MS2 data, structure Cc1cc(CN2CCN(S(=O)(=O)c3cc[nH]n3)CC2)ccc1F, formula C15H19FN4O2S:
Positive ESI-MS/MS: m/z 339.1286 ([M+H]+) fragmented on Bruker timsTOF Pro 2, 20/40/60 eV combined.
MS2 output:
  339.1293 / 203
  123.0608 / 999
  103.0546 / 74
  97.0450 / 21
  84.0684 / 79
  83.0607 / 21
  77.0388 / 75
CCS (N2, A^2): 176.1
